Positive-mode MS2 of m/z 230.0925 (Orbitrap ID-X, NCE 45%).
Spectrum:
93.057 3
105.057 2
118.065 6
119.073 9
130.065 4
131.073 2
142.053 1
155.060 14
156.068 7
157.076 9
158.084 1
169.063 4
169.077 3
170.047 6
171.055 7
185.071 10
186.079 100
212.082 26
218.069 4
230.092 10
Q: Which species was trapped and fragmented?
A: [M+H]+
Q: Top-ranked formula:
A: C12H11N3O2
Q: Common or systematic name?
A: (E)-4-Methoxy(2,2'-bipyridine)-6-carboxaldehyde oxime
Q: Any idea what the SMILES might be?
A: COc1cc(C=NO)nc(-c2ccccn2)c1
